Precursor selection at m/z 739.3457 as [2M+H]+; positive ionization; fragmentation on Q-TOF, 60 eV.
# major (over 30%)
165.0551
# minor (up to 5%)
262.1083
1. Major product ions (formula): 165.0551 C9H9O3+
2. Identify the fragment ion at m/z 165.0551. C9H9O3+
3. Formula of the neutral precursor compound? C20H23N3O4
4. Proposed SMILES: COc1ccc(C(=O)N2CCCC2C(=O)NCc2cccnc2)c(OC)c1
